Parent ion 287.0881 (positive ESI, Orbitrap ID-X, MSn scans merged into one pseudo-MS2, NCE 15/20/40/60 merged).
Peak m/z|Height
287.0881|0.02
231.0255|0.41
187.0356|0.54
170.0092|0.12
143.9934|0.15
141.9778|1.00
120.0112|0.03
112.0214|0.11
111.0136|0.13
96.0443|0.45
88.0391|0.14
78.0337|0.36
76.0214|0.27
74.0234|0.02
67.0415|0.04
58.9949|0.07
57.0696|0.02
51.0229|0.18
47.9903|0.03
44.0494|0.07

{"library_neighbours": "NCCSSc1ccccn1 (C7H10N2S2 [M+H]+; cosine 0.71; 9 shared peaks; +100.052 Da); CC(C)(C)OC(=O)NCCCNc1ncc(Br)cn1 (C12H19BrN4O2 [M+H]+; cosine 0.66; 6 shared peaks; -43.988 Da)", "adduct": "[M+H]+", "candidate_formulas": "C9H14ClF3N4O (0.0 ppm), C12H18N2O2S2 (-0.5 ppm), C8H14F3N4O2P (+0.6 ppm), C14H13F3O3 (-3.0 ppm), C9H19O8P (-3.3 ppm); 23 CHNOPSFCl formulas within 5 ppm", "formula": "C12H18N2O2S2", "precursor_ion": "C12H19N2O2S2+", "fragments": "187.0356 C7H11N2S2+, 141.9778 C5H4NS2+, 96.0443 C5H6NO+", "groups": "carbamate; pyridine", "smiles": "CC(C)(C)OC(=O)NCCSSc1ccccn1"}
